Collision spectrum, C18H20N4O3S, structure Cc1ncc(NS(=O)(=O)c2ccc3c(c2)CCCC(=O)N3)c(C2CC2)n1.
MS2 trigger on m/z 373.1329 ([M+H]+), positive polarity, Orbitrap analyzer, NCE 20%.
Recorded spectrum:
134.0708;0.093 148.0864;0.120 149.0942;0.190 373.1325;1.000
